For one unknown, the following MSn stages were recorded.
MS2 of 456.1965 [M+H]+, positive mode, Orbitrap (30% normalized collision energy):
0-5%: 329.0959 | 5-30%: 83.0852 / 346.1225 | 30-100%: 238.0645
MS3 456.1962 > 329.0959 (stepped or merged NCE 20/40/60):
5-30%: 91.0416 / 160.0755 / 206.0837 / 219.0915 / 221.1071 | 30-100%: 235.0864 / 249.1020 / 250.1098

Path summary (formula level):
C24H30N3O4S+ -(C7H13NO)-> C17H17N2O3S+
Which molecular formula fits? C24H29N3O4S. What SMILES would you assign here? COc1ccc(C2CC(c3cccc(NS(C)(=O)=O)c3)=NN2C(=O)C2CCCCC2)cc1.
